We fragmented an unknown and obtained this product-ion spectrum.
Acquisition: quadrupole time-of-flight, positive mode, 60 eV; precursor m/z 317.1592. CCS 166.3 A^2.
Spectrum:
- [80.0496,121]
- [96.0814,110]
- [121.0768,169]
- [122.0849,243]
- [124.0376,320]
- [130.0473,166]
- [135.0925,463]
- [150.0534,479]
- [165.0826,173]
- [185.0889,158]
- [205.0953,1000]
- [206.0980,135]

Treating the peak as [M+H]+ leaves a neutral of 317.1592 - 1.0073 = 316.1519 Da.
Within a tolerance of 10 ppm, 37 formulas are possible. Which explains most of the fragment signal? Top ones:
C14H19F3N4O +2.6 ppm, 100%
C12H16N10O +3.4 ppm, 91%
C12H24N6S2 +4.9 ppm, 90%
m/z 165.0826 cannot arise from C12H16N10O, but from C14H19F3N4O it is readily C9H10FN2+.
Formula C14H19F3N4O matches the most product ion signal (+2.6 ppm, 6 rings plus double bonds).
What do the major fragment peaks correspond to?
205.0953 C9H12F3N2+, loss of C5H8N2O
185.0889 C9H11F2N2+, loss of C5H9FN2O
165.0826 C9H10FN2+, loss of C5H10F2N2O
96.0814 C6H10N+, loss of C8H10F3N3O
80.0496 C5H6N+, loss of C9H14F3N3O
Substructures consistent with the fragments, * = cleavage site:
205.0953 *C(C)c1c(C)nn(CC(F)(F)F)c1C
Match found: C14H19F3N4O / Cc1nn(CC(F)(F)F)c(C)c1C(C)C(=O)NC(C)CC#N
